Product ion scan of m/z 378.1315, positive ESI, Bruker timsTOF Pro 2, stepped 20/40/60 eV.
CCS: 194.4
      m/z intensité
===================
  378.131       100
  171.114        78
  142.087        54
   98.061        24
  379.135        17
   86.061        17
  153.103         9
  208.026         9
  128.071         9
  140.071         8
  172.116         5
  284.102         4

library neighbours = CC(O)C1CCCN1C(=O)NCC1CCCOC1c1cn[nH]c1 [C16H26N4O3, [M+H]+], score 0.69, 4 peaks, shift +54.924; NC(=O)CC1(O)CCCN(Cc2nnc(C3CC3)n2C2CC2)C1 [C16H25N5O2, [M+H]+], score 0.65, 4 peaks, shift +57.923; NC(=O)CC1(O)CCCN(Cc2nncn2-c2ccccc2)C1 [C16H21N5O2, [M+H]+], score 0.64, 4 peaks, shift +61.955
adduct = [M+H]+
neutral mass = 377.1232
formula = C18H23N3O2S2
rdbe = 9
smiles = Cc1nc(-c2cc3c(s2)CCN(CC(O)CN2CCCC2=O)C3)cs1
